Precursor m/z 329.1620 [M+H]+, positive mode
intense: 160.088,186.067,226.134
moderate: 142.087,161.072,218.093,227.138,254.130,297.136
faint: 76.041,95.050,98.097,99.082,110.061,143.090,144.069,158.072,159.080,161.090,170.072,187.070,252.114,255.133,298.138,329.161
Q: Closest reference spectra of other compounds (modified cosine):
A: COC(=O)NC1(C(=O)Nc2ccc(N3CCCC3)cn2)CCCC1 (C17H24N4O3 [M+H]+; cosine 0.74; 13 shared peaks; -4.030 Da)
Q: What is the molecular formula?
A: C17H20N4O3
Q: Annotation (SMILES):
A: COC(=O)NC1(C(=O)Nc2ccc(-c3ncc[nH]3)cc2)CCCC1
Q: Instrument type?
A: Bruker timsTOF Pro 2
Q: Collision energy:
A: 40 eV
